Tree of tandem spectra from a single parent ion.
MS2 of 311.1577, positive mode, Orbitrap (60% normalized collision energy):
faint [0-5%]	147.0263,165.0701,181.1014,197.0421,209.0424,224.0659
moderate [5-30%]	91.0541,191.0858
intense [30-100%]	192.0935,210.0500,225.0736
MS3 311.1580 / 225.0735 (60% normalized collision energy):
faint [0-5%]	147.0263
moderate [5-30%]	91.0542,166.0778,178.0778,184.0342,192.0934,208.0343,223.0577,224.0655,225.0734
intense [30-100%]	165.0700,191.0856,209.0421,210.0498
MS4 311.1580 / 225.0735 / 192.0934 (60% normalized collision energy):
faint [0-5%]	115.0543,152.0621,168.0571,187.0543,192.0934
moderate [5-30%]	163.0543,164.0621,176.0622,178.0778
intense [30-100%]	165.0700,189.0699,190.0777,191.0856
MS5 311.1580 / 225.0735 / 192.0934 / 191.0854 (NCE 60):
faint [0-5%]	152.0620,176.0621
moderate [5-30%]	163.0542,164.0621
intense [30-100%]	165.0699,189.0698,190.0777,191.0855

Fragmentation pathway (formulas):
C19H23N2S+, minus C4H10N2 gives C15H13S+, minus HS gives C15H12+, minus H gives C15H11+
ADDUCT: [M+H]+
FORMULA: C19H22N2S
SMILES: Cc1cccc2c1Sc1ccccc1CC2N1CCNCC1
